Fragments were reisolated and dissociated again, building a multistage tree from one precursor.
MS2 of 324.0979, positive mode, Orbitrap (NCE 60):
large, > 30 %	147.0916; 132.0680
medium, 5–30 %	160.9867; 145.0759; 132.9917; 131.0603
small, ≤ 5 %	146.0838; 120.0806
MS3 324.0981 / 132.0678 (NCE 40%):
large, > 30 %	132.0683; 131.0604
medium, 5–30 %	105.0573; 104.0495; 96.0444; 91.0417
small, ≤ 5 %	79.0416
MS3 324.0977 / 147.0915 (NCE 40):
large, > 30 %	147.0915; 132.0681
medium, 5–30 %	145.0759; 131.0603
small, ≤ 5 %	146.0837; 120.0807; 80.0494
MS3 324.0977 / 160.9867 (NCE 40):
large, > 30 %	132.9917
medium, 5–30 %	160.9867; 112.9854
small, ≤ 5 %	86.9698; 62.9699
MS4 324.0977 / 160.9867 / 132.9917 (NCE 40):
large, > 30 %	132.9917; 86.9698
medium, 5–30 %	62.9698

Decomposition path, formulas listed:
C15H16F2N3OS+, minus C7H8F2NOS gives C8H8N2+
C15H16F2N3OS+, minus C6H5F2NOS gives C9H11N2+
C15H16F2N3OS+, minus C9H13N3 gives C6H3F2OS+, minus CO gives C5H3F2S+
Question: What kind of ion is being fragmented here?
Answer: [M+H]+
Question: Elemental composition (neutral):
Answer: C15H15F2N3OS
Question: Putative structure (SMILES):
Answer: Cc1ccnc(C(NC(=O)c2ccsc2C(F)F)C2CC2)n1
